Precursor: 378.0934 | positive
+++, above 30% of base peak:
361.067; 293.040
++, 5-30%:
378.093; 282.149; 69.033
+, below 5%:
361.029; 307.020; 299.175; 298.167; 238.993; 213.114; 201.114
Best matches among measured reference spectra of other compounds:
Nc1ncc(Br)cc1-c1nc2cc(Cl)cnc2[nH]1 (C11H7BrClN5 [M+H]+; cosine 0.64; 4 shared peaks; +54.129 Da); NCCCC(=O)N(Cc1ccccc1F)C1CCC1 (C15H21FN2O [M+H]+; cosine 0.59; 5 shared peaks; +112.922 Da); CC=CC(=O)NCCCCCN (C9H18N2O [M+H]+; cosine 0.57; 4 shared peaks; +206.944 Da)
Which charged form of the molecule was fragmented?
[M+H]+
Computed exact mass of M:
377.0851
What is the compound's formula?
C16H20BrN5O
Q: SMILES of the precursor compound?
NC1CCCN(c2c(Br)cnc3[nH]cc(NC(=O)C4CC4)c23)C1
Instrument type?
Orbitrap ID-X
Which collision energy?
20% (normalized)
